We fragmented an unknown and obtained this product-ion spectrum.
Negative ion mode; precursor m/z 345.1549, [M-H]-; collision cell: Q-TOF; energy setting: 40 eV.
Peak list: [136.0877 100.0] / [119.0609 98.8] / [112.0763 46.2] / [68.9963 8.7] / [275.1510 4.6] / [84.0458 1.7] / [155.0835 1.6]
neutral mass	346.1617
precursor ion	C15H20F3N4O2-
formula	C15H21F3N4O2
rdbe	6
smiles	N1(C(=O)NC2CCCc3cn[nH]c32)CCCC(O)(C(F)(F)F)CC1
